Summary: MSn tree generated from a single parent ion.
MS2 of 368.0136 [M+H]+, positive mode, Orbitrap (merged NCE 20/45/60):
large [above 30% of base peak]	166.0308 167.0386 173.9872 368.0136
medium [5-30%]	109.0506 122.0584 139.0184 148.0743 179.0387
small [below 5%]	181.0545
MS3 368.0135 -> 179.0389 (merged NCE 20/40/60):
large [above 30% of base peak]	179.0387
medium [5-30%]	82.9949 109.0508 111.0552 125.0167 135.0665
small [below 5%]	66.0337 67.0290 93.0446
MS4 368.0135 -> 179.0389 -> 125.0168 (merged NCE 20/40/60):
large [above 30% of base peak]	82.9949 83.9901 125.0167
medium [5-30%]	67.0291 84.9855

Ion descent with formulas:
C14H12Cl2N5OS+ -(C7H5Cl2NO)-> C7H7N4S+ -(C2H2N2)-> C5H5N2S+
{"formula": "C14H11Cl2N5OS", "smiles": "Cc1cc(SCC(=O)Nc2c(Cl)cccc2Cl)n2cnnc2n1"}
